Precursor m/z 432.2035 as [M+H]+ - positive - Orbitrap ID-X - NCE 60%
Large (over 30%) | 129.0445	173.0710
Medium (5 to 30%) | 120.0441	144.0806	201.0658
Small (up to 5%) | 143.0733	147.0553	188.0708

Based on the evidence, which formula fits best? C24H25N5O3
Assign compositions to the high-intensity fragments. 173.0710 C10H9N2O+, 144.0806 C10H10N+, 129.0445 C8H5N2+
How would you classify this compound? Organic acids and derivatives > Carboxylic acids and derivatives
SMILES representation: CC(NC(=O)C(C)n1cnc2ccccc2c1=O)C(=O)NCCc1c[nH]c2ccccc12
